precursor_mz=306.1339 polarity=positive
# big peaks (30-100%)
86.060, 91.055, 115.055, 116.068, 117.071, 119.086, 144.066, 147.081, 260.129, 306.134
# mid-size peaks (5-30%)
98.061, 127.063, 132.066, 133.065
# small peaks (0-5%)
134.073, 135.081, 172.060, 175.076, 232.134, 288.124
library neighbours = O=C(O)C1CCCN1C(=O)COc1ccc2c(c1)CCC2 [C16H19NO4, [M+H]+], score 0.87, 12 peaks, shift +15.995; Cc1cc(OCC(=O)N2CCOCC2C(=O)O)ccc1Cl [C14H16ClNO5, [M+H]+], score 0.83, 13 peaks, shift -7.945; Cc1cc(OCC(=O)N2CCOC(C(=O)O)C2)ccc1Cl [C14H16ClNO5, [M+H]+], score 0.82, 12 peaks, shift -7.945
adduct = [M+H]+
formula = C16H19NO5
fragments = 260.129 C15H18NO3+; 147.081 C10H11O+; 144.066 C6H10NO3+; 119.086 C9H11+; 117.071 C9H9+; 115.055 C9H7+; 91.055 C7H7+; 86.060 C4H8NO+
neutral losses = CH2O2 (formic acid (or H2O + CO)) to 260.129
diagnostic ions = 91.055 = benzyl/tropylium
smiles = O=C(O)C1COCCN1C(=O)COc1ccc2c(c1)CCC2
instrument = Bruker timsTOF Pro 2
collision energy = stepped 20/40/60 eV
ccs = 175.9
